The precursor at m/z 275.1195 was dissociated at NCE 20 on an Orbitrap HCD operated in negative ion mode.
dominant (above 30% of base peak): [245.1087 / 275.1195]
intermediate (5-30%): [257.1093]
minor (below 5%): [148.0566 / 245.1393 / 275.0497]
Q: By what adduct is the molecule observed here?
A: [M-H]-
Q: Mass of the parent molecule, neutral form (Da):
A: 276.1274
Q: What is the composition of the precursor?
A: C15H16FN2O2-
Q: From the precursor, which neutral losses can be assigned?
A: H2O (water) to 257.1093, CH2O (formaldehyde) to 245.1087
Q: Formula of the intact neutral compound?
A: C15H17FN2O2
Q: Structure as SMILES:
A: Cc1cc(F)cc2[nH]c(C(=O)NC3(CCO)CC3)cc12
